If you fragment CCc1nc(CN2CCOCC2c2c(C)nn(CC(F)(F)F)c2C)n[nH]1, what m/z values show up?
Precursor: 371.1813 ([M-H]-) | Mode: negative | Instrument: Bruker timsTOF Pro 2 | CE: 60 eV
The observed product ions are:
<pre>
95.0483 (21)
109.0645 (100)
110.0415 (41)
110.0725 (46)
124.0577 (18)
136.0638 (33)
149.0524 (18)
192.0940 (20)
</pre>
